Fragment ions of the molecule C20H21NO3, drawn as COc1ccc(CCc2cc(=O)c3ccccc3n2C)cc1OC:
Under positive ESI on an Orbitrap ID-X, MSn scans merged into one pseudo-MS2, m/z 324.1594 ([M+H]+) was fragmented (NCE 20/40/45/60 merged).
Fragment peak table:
strong: 77.0385 [C6H5+], 107.0490 [C7H7O+], 135.0439 [C8H7O2+], 151.0752 [C9H11O2+], 324.1588 [C20H22NO3+]
medium: 51.0229, 78.0463 [C6H6+], 79.0541 [C6H7+], 95.0490 [C6H7O+], 105.0334 [C7H5O+], 108.0568 [C7H8O+], 173.0835 [C11H11NO+]
